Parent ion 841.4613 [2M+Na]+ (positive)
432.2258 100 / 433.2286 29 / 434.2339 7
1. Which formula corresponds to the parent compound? C24H31N3O3
2. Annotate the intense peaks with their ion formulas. 432.2258 C24H31N3NaO3+
3. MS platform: Bruker timsTOF Pro 2
4. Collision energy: 40 eV
5. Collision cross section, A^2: 274.6
